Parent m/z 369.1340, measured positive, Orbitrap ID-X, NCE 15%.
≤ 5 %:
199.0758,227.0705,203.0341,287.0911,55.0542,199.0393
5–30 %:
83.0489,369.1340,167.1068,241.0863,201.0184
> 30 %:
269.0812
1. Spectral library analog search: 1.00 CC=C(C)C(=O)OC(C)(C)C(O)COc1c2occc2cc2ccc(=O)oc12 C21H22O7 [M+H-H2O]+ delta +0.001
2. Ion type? [M+H-H2O]+
3. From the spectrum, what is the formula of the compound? C21H22O7
4. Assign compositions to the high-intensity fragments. 269.0812 C16H13O4+, 241.0863 C15H13O3+, 201.0184 C11H5O4+, 167.1068 C10H15O2+, 83.0489 C5H7O+
5. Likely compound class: Furanocoumarins
6. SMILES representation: CC=C(C)C(=O)OC(COc1c2occc2cc2ccc(=O)oc12)C(C)(C)O
7. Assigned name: Tomasin
